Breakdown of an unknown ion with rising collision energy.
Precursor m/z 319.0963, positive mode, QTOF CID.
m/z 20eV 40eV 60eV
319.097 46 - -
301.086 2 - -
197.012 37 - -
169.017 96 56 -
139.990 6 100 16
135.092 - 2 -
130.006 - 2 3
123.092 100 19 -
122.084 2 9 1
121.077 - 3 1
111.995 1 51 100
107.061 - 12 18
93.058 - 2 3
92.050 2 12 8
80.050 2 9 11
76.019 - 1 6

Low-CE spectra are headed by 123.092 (C7H11N2+); high-CE spectra are headed by 111.995 (C5H3ClN+).
ADDUCT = [M+H]+
FRAGMENTS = 197.012 C8H6ClN2O2+; 169.017 C7H6ClN2O+; 139.990 C6H3ClNO+; 123.092 C7H11N2+; 111.995 C5H3ClN+; 107.061 C6H7N2+; 92.050 C6H6N+; 80.050 C5H6N+
FORMULA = C15H15ClN4O2
SMILES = CN(Cc1ccncc1)C(=O)CNC(=O)c1ccc(Cl)cn1
